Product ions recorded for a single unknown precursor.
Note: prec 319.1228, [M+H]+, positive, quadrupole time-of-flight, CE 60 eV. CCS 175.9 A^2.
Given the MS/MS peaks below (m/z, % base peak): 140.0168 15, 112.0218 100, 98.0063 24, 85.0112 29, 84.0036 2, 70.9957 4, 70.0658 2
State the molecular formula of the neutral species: C15H18N4O2S
What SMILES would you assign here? O=C(CCc1cscn1)N1CCCC1c1noc(C2CC2)n1
